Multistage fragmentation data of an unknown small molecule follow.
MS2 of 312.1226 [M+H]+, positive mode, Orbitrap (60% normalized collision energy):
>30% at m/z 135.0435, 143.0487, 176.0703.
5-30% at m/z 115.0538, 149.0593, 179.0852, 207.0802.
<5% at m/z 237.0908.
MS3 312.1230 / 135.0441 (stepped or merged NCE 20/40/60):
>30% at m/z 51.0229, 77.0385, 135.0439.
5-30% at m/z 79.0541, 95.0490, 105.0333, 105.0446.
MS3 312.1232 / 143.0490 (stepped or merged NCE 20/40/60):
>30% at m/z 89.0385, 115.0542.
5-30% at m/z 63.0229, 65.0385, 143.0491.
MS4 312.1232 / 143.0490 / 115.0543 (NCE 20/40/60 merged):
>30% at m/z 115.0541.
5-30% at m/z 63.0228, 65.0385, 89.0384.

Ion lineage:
C18H18NO4+, minus C10H11NO2 gives C8H7O2+
C18H18NO4+, minus C8H11NO3 gives C10H7O+, minus CO gives C9H7+
{"formula": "C18H17NO4", "smiles": "c1cc2c(cc1CC1NCCc3cc4c(cc31)OCO4)OCO2"}
